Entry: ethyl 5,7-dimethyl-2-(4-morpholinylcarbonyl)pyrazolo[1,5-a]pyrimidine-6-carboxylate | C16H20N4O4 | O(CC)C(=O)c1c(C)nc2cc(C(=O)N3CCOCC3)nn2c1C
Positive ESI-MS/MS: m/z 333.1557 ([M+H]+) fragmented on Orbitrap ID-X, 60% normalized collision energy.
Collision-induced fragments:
- Large [30-100%]: 236.0667
- Medium [5-30%]: 264.0981 141.0655 218.0562 [C10H8N3O3+] 120.0552 70.0283 [C3H4NO+]
- Small [0-5%]: 123.0549 80.0490 [C5H6N+]
